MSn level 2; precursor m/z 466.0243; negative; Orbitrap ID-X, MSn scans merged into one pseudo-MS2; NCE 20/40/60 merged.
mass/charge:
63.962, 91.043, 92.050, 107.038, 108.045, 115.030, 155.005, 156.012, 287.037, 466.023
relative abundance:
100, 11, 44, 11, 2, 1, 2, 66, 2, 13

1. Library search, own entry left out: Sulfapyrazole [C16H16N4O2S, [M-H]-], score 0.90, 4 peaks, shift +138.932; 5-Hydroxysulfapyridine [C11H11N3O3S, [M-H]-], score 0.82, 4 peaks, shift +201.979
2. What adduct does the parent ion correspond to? [M-H]-
3. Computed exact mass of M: 467.0318
4. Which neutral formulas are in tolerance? C20H13ClF3N3O3S (-0.5 ppm), C17H16F3NO7S2 (-1.0 ppm), C16H19Cl2N3O7S (-1.1 ppm), C11H17F3N5O6PS2 (+1.2 ppm), C14H9F4N5O9 (-4.4 ppm); 204 CHNOPSFCl formulas within 5 ppm
5. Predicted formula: C20H13ClF3N3O3S
6. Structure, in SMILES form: N#Cc1cc(NS(=O)(=O)c2ccc(N)cc2)ccc1Oc1ccc(Cl)c(C(F)(F)F)c1
7. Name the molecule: Lp-PLA2-IN-3
